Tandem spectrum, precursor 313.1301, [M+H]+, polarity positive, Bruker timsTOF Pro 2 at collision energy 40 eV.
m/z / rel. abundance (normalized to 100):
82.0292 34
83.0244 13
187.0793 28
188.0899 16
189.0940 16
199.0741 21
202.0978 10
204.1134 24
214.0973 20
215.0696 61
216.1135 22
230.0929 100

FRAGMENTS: 230.0929 C12H12N3O2+, 214.0973 C12H12N3O+, 204.1134 C11H14N3O+, 202.0978 C11H12N3O+, 83.0244 C3H3N2O+, 82.0292 C4H4NO+
FORMULA: C16H16N4O3
SMILES: COc1cccc(-c2cc(NC(=O)c3cc(C)no3)n(C)n2)c1
NAME: N-[3-(3-methoxyphenyl)-1-methyl-1H-pyrazol-5-yl]-3-methyl-1,2-oxazole-5-carboxamide
